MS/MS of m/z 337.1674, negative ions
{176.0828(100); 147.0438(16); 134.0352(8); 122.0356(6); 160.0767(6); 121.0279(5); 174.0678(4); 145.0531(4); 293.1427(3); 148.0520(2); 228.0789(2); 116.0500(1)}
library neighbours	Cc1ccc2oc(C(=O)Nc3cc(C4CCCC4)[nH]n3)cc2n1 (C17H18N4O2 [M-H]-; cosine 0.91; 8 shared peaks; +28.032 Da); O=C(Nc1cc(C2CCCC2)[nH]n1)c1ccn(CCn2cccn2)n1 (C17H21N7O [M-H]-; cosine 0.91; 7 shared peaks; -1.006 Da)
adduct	[M-H]-
neutral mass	338.1743
candidate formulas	C19H22N4O2 (+1.2 ppm), C13H28Cl2N6 (-1.7 ppm), C13H24F2N4O4 (-5.6 ppm), C16H28F2O3S (+5.8 ppm), C15H18N10 (+9.1 ppm); 39 CHNOPSFCl formulas within 10 ppm
formula	C19H22N4O2
precursor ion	C19H21N4O2-
fragments	293.1427 C17H17N4O-, 176.0828 C9H10N3O-, 160.0767 C10H10NO-, 134.0352 C6H4N3O-, 122.0356 C5H4N3O-
smiles	CN1C(=O)CCc2cc(C(=O)Nc3cc(C4CCCC4)[nH]n3)ccc21
name	N-(5-cyclopentyl-1H-pyrazol-3-yl)-1-methyl-2-oxo-1,2,3,4-tetrahydroquinoline-6-carboxamide
instrument	Bruker timsTOF Pro 2
collision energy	60 eV
ccs	215.8
